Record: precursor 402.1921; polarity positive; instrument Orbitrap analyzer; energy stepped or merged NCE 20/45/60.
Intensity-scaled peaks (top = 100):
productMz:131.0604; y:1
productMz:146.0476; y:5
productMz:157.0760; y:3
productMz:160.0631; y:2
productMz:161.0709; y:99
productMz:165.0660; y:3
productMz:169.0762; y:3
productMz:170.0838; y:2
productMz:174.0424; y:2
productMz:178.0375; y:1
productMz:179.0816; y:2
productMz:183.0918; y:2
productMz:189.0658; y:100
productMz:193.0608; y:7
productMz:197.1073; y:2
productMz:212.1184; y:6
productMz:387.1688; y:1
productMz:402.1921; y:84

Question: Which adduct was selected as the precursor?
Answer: [M+H]+
Question: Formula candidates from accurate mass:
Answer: C15H24F5N5O2 (-0.5 ppm), C23H23N5O2 (-0.9 ppm), C14H25FN9O2P (-1.2 ppm); 41 CHNOPSFCl formulas within 5 ppm
Question: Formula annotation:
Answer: C23H23N5O2
Question: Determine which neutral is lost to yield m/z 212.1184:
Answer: C10H10N2O2
Question: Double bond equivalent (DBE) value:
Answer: 15
Question: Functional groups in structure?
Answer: amide; benzene ring; pyridine; piperidine; pyrazole
Question: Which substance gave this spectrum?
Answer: 1,2-dimethyl-6-[4-(1,8-naphthyridin-2-yl)piperidine-1-carbonyl]-2,3-dihydro-1H-indazol-3-one
Question: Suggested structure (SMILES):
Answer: Cn1c(=O)c2ccc(C(=O)N3CCC(c4ccc5cccnc5n4)CC3)cc2n1C
